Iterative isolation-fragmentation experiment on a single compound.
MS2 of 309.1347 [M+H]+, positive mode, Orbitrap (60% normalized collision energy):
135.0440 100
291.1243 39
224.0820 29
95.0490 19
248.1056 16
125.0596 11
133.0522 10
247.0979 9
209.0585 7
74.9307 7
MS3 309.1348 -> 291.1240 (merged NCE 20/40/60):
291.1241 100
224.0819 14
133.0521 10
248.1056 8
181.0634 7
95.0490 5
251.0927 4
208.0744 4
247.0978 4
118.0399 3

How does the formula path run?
C17H17N4O2+ -(H2O)-> C17H15N4O+
Suggest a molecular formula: C17H16N4O2
Structure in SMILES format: COc1ccc(C(=O)Nc2cccn3nc(C4CC4)nc23)cc1
Which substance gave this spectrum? N-{2-CYCLOPROPYL-[1,2,4]TRIAZOLO[1,5-A]PYRIDIN-8-YL}-4-METHOXYBENZAMIDE
